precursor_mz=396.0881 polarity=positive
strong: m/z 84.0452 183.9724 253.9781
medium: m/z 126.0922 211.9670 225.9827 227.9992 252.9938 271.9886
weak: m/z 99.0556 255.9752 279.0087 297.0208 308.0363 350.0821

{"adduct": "[M+H]+", "formula": "C18H19Cl2N3O3", "groups": "amide; lactam; benzene ring; aryl chloride", "smiles": "Cc1oc(-c2ccc(Cl)c(Cl)c2)nc1C(=O)NC1CCN(C(C)C)C1=O", "instrument": "Bruker timsTOF Pro 2", "collision_energy": "40 eV", "ccs": "199.4"}
